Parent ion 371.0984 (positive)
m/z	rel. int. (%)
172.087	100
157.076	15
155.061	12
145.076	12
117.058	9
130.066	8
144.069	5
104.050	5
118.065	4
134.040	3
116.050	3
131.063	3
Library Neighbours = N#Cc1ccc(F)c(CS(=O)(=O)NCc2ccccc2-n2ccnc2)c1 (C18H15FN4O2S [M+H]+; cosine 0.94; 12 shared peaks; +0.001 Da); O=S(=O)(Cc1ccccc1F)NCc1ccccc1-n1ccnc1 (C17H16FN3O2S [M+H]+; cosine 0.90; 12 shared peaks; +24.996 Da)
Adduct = [M+H]+
Neutral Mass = 370.0900
Formula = C18H15FN4O2S
Groups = nitrile; sulfonamide; benzene ring; imidazole; aryl fluoride
Smiles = c1(CS(=O)(=O)NCc2ccccc2-n2ccnc2)ccc(C#N)cc1F
Instrument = Bruker timsTOF Pro 2
Collision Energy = 60 eV
Ccs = 184.7
